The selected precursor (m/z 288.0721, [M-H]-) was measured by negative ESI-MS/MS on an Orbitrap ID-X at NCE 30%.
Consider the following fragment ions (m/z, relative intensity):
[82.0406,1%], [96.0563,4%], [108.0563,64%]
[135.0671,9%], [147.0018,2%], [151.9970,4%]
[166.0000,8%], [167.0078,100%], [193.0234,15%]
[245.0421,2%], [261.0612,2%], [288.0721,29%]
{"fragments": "193.0234 C9H6FN2S-, 167.0078 C7H4FN2S-, 166.0000 C7H3FN2S-, 151.9970 C7H3FNS-, 135.0671 C6H7N4-, 108.0563 C5H6N3-, 96.0563 C4H6N3-", "formula": "C13H12FN5S", "rdbe": "10", "smiles": "Cc1nc(C2CN(c3nc4cccc(F)c4s3)C2)n[nH]1"}
